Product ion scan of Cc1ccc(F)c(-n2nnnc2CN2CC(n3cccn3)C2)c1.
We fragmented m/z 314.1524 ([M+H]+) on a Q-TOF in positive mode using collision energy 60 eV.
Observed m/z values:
picco 107.060: 100; picco 68.049: 52; picco 109.047: 24; picco 136.057: 18; picco 116.050: 15; picco 91.054: 14; picco 83.029: 12; picco 118.065: 12; picco 102.033: 11; picco 95.059: 11; picco 81.014: 10; picco 186.053: 10.
